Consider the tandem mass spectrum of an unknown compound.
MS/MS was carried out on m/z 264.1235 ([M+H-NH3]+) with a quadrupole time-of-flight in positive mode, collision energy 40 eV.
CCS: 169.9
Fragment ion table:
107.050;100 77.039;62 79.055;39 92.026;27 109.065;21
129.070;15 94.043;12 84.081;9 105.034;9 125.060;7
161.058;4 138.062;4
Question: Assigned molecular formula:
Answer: C14H20N2O4
Question: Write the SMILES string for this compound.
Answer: COc1cccc(OCC(=O)NCC(C)(C)C(N)=O)c1
